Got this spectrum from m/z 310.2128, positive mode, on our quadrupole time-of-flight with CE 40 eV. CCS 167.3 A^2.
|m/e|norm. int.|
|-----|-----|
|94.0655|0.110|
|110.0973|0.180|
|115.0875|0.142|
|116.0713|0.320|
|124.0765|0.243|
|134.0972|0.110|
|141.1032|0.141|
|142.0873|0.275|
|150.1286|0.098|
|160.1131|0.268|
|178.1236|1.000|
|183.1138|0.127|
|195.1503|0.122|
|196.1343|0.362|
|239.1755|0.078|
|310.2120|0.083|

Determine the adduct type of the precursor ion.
[M+H]+
Candidate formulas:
C16H27N3O3 (+0.9 ppm), C13H28FN3O4 (-2.8 ppm), C15H32ClNO3 (-5.0 ppm); 15 CHNOPSFCl formulas within 10 ppm
Empirical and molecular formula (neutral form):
C16H27N3O3
Which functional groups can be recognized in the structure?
amide, tertiary amine, piperidine
What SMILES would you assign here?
CC(=O)N1CC(NC(=O)C2CCOC2C2CCN(C)CC2)C1
